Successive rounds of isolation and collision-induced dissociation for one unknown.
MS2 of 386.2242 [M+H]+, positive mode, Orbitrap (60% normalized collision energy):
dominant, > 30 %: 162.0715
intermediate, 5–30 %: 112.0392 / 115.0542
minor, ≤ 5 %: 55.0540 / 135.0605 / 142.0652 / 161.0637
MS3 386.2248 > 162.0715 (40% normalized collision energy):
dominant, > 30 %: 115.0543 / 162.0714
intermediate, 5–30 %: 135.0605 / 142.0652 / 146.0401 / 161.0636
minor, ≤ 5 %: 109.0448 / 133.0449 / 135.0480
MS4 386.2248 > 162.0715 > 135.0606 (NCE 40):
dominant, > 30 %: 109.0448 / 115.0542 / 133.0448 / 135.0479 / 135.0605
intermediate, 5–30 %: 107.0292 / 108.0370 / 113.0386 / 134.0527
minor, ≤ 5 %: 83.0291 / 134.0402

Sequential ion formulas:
C22H29FN3O2+ -(C12H20N2O2)-> C10H9FN+ -(CHN)-> C9H8F+
FORMULA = C22H28FN3O2
CLASS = Organoheterocyclic compounds > Indoles and derivatives > Indoles
SMILES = O=C(NC1CCCCCC1)C1CC(=O)N(CCc2c[nH]c3ccc(F)cc23)C1
NAME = N-cycloheptyl-1-[2-(5-fluoro-1H-indol-3-yl)ethyl]-5-oxopyrrolidine-3-carboxamide
